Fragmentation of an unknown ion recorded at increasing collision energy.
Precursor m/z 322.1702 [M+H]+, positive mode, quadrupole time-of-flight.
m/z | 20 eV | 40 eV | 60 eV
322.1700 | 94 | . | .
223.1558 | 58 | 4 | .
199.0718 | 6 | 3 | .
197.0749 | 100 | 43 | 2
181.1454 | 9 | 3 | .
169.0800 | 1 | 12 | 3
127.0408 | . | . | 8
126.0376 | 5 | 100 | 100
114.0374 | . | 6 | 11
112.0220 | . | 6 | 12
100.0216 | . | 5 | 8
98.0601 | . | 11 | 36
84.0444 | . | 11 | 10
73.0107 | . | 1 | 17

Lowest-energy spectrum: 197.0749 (C9H13N2OS+) on top. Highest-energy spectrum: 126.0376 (C6H8NS+) on top.
Which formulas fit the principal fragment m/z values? 223.1558 C11H19N4O+, 197.0749 C9H13N2OS+, 169.0800 C8H13N2S+, 126.0376 C6H8NS+, 114.0374 C5H8NS+, 112.0220 C5H6NS+, 98.0601 C5H8NO+, 84.0444 C4H6NO+. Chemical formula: C15H23N5OS. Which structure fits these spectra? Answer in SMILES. Cc1csc(C2CN(Cc3ncnn3CC(C)C)CCO2)n1. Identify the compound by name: 2-(4-methyl-1,3-thiazol-2-yl)-4-{[1-(2-methylpropyl)-1H-1,2,4-triazol-5-yl]methyl}morpholine.
